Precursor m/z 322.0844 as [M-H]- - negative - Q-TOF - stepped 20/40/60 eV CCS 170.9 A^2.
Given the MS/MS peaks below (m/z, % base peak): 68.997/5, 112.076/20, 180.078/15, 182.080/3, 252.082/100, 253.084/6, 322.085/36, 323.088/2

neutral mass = 323.0915
precursor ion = C12H15F3N3O2S-
fragments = 252.082 C11H14N3O2S-, 182.080 C7H11F3NO-, 112.076 C6H10NO-, 68.997 CF3-
formula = C12H16F3N3O2S
rdbe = 5
groups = alcohol, urea, piperidine, thiazole, trifluoromethyl
smiles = Cc1cnc(NC(=O)N2CCC(C(O)C(F)(F)F)CC2)s1
